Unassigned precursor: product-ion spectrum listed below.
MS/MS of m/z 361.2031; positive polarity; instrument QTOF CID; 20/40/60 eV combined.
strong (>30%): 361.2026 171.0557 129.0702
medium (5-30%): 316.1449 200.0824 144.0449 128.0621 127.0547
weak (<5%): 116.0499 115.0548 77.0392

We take [M+H]+, so the intact neutral weighs 361.2031 - 1.0073 = 360.1958 Da.
For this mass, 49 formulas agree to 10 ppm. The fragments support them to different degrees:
C19H25FN4O2 -0.9 ppm, 91%
C22H24N4O +2.3 ppm, 100%
C20H29N2O2P -2.3 ppm, 88%
C19H28N4OS -7.1 ppm, 91%
The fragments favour C22H24N4O (+2.3 ppm; RDBE 13).
Here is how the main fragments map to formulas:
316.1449 C20H18N3O+, loss of dimethylamine or ethylamine (C2H7N)
200.0824 C11H10N3O+, loss of C11H15N
171.0557 C10H7N2O+, loss of C12H18N2
129.0702 C10H9+, loss of C12H16N4O
128.0621 C10H8+, loss of C12H17N4O
127.0547 C10H7+, loss of C12H18N4O
Observed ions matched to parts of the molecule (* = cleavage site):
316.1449 *C1(CNC(=O)c2c[nH]nc2-c2ccccc2)Cc2ccccc2C1
200.0824 *CNC(=O)c1c[nH]nc1-c1ccccc1
171.0557 *C(=O)c1c[nH]nc1-c1ccccc1
129.0702 *CC1(*)Cc2ccccc2C1
The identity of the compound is CN(C)C1(CNC(=O)c2c[nH]nc2-c2ccccc2)Cc2ccccc2C1, formula C22H24N4O.
